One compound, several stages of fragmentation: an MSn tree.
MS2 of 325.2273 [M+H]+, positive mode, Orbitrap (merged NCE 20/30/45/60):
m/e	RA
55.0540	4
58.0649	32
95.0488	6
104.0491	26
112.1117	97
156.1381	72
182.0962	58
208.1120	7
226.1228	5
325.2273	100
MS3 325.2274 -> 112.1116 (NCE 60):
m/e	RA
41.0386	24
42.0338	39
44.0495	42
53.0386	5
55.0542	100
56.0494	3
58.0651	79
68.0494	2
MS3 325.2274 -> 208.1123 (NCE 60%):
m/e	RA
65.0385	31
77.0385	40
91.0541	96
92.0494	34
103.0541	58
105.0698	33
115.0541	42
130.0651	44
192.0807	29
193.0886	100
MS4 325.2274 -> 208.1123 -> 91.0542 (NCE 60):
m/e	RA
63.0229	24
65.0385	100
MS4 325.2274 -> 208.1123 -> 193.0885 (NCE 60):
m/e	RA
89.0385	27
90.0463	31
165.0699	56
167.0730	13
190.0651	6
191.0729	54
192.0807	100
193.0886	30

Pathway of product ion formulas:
C21H29N2O+ -(C14H15NO)-> C7H14N+
C21H29N2O+ -(C6H15NO)-> C15H14N+ -(C8H7N)-> C7H7+
C21H29N2O+ -(C6H15NO)-> C15H14N+ -(CH3)-> C14H11N+
Q: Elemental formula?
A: C21H28N2O
Q: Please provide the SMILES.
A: OC(CN1CCCCCC1)CN(c1ccccc1)c1ccccc1
